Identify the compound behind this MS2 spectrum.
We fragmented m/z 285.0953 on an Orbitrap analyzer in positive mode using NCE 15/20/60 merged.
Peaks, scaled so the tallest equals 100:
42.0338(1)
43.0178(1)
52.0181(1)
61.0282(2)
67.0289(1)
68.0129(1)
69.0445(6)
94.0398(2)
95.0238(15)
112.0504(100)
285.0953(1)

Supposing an [M+H]+ ion, M works out to 285.0953 - 1.0073 = 284.0880 Da.
For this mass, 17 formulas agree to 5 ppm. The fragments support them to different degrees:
C8H18FN4O2PS +2.9 ppm, 100%
C9H12N6O5 +3.9 ppm, 100%
C7H14F2N6O2S +4.7 ppm, 100%
Same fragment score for C9H12N6O5 and C7H14F2N6O2S; reported formula C9H12N6O5 (error +3.9 ppm, RDBE 7).
Proposed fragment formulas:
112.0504 C4H6N3O+, loss of C5H7N3O4
95.0238 C4H3N2O+, loss of C5H10N4O4
69.0445 C3H5N2+, loss of C6H8N4O5
Structural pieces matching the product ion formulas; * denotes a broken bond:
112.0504 *n1ccc(N)nc1=O
95.0238 *c1ccn(*)c(=O)n1
Chemotaxonomic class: Organooxygen compounds / Carbohydrates and carbohydrate conjugates
This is 4'-Azidocytidine (C9H12N6O5): [N-]=[N+]=NC1(CO)OC(n2ccc(N)nc2=O)C(O)C1O
